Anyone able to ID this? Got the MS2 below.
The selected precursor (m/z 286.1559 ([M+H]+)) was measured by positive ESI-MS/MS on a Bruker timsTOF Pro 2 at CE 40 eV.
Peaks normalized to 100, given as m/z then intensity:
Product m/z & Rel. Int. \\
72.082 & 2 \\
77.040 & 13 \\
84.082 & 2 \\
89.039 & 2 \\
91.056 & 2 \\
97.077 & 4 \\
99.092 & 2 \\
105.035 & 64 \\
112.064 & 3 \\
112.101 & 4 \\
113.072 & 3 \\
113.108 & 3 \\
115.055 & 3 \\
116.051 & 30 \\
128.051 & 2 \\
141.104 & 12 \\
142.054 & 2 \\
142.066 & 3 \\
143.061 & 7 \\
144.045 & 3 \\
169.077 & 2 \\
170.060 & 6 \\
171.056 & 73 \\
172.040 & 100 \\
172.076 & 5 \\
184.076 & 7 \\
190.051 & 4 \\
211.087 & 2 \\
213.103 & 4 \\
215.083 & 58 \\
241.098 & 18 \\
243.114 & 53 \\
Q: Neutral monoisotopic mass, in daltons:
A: 285.1477
Q: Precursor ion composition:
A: C16H20N3O2+
Q: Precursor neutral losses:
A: C2H7N (dimethylamine or ethylamine) to 241.098
Q: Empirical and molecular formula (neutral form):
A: C16H19N3O2
Q: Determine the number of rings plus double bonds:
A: 9
Q: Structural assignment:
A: CCN1CCN(C(=O)c2cc(-c3ccccc3)on2)CC1
